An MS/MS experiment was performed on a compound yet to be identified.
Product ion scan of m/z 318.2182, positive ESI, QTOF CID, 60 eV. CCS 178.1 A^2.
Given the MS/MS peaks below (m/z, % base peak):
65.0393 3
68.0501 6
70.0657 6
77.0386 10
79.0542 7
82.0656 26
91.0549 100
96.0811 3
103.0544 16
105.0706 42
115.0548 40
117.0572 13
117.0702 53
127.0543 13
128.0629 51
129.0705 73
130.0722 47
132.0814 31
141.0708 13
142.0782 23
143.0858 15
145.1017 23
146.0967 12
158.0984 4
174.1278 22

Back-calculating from [M+H]+, 318.2182 - 1.0073 yields a neutral mass of 317.2109 Da.
With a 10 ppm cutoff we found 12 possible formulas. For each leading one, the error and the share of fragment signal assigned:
C11H27N9S -0.3 ppm, 38%
C18H27N3O2 +1.9 ppm, 93%
C11H24FN9O +6.7 ppm, 56%
C13H25F2N7 -9.5 ppm, 46%
C16H26F3N3 +9.6 ppm, 43%
The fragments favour C18H27N3O2 (+1.9 ppm; RDBE 7).
Identify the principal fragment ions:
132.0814 C9H10N+, loss of C9H18N2O2
130.0722 C5H10N2O2+, loss of C13H18N
129.0705 C10H9+, loss of C8H19N3O2
128.0629 C10H8+, loss of C8H20N3O2
117.0702 C9H9+, loss of C9H19N3O2
115.0548 C9H7+, loss of C9H21N3O2
105.0706 C8H9+, loss of C10H19N3O2
91.0549 C7H7+, loss of C11H21N3O2
82.0656 C5H8N+, loss of C13H20N2O2
Solution: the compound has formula C18H27N3O2 and SMILES NCC1(c2ccccc2)CCN(C(=O)NC2CCCOC2)CC1.
